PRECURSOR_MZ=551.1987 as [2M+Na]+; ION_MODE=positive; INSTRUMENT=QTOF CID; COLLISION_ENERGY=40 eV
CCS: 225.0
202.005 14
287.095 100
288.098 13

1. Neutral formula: C12H16N4OS
2. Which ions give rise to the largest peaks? 287.095 C12H16N4NaOS+, 202.005 C7H5N3NaOS+
3. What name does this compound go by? 3-cyclopropyl-3-ethyl-1-({imidazo[2,1-b][1,3]thiazol-6-yl}methyl)urea
4. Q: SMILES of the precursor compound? CCN(C(=O)NCc1cn2ccsc2n1)C1CC1
